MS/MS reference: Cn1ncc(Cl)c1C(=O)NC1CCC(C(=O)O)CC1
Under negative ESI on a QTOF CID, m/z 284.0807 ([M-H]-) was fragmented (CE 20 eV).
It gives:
high (30-100%): m/z 168.067 [C8H10NO3-], 284.081 [C12H15ClN3O3-]
mid (5-30%): m/z 87.996, 115.007 [C4H4ClN2-], 124.077 [C7H10NO-], 125.061 [C7H9O2-]
low (0-5%): m/z 158.012 [C5H5ClN3O-]
Collision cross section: 163.5
